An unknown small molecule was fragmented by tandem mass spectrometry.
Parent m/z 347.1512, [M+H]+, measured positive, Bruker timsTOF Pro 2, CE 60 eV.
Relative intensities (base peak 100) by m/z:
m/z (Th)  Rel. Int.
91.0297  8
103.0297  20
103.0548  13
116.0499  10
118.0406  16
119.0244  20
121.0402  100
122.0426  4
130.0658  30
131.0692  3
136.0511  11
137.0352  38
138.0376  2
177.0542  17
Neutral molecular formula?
C20H18N4O2
Give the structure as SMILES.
N#Cc1ccc(CCc2nc(-c3ccc(OCC4CC4)nc3)no2)cc1
